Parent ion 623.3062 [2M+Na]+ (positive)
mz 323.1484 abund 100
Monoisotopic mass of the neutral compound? 300.1586
Formula: C16H20N4O2
Formula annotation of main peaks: 323.1484 C16H20N4NaO2+
Rings/DBs: 9
MS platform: Bruker timsTOF Pro 2
Energy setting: 60 eV
CCS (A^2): 254.0
